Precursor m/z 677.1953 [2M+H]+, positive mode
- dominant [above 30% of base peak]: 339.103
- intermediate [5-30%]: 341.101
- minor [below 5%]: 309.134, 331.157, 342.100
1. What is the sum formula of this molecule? C15H16ClFN4O2
2. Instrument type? Bruker timsTOF Pro 2
3. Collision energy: 20 eV
4. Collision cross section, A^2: 236.9
